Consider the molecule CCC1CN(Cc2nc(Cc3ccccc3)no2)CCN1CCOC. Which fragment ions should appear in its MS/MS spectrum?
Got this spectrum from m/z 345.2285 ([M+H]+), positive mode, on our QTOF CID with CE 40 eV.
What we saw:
# Ion m/z  int  annotation
70.065  128  C4H8N+
111.092  364  C6H11N2+
112.112  71  C7H14N+
126.115  353  C7H14N2+
142.123  70  C8H16NO+
156.126  999  C8H16N2O+
170.142  49  C9H18N2O+
185.165  440  C10H21N2O+
CCS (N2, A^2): 179.8
